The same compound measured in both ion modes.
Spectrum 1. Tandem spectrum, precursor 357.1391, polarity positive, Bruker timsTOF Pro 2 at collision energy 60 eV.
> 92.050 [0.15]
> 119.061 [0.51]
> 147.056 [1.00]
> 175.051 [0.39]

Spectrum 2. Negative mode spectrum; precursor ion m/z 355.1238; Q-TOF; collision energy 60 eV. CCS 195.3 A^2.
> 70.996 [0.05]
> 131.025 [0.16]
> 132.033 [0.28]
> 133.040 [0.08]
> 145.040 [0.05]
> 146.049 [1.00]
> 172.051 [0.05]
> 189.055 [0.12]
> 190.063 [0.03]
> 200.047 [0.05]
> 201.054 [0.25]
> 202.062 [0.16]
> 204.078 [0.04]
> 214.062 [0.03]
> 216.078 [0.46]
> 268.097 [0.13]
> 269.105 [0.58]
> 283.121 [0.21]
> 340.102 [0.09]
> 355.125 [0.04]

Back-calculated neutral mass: 356.1318 from 357.1391 as [M+H]+, 356.1311 from 355.1238 as [M-H]-.
Which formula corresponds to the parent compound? C18H20N4O2S. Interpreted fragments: from the [M-H]- precursor, 216.078 C11H10N3O2-, 201.054 C10H7N3O2-, 146.049 C8H6N2O-, 132.033 C7H4N2O-, 131.025 C7H3N2O-. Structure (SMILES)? Cc1csc(C2CCCN(C(=O)c3ccc4c(c3)[nH]c(=O)n4C)C2)n1.
